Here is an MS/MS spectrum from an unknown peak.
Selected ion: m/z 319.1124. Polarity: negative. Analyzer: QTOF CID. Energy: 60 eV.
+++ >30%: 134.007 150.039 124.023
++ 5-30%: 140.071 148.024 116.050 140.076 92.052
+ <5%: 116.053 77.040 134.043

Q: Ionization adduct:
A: [M-H]-
Q: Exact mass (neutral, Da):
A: 320.1195
Q: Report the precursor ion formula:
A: C16H19N2O3S-
Q: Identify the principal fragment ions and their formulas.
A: 150.039 C8H8NS-; 148.024 C8H6NS-; 140.071 C7H10NO2-; 134.007 C7H4NS-; 124.023 C6H6NS-
Q: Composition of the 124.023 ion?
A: C6H6NS-
Q: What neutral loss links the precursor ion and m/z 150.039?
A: C8H11NO3
Q: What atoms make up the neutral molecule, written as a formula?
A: C16H20N2O3S
Q: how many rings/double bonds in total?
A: 8
Q: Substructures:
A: carboxylic acid; amide; tertiary amine; thioether; benzene ring; piperidine
Q: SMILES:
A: O=C(O)C1CCCN(CC(=O)N2CCSc3ccccc32)C1
